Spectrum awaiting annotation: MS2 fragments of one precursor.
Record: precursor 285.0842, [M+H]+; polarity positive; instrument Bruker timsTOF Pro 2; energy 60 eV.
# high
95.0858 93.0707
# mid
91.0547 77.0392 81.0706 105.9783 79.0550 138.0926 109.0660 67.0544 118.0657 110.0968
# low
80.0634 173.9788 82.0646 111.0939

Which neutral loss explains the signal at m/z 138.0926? C3H5N3S2. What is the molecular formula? C11H16N4OS2. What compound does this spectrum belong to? N-[3-(methylsulfanyl)-1,2,4-thiadiazol-5-yl]-octahydrocyclopenta[b]pyrrole-1-carboxamide. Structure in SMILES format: n1sc(NC(=O)N2CCC3CCCC32)nc1SC.
